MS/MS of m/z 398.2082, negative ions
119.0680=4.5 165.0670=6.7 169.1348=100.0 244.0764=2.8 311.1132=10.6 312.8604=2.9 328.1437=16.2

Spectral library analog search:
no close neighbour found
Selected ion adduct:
[M+HCOO]-
Neutral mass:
353.2103
Molecular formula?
C21H27N3O2
Title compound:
(3R)-N-(propan-2-yl)-1-[3-(quinolin-2-yl)propanoyl]piperidine-3-carboxamide
Annotated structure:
CC(C)NC(=O)C1CCCN(C(=O)CCc2ccc3ccccc3n2)C1
Instrument:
Bruker timsTOF Pro 2
Which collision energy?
40 eV
Collision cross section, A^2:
200.5
